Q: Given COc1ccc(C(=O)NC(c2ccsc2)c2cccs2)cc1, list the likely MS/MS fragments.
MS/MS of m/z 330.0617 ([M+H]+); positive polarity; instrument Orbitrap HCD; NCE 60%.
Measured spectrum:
44.9791 0.15
91.0539 0.05 (C7H7+)
134.0182 0.05
135.0260 0.33
147.0261 0.04
178.9983 1.00 (C9H7S2+)
